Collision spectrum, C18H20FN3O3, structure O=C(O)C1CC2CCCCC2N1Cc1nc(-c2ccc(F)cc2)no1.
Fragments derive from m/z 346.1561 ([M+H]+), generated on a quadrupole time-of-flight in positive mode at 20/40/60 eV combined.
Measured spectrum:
* 67.0544[3.4]
* 88.0395[7.1]
* 95.0857[3.9]
* 109.1015[9.3]
* 136.1125[9.0]
* 154.1231[6.6]
* 182.1182[100.0]
* 346.1570[7.5]
Collision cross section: 182.7
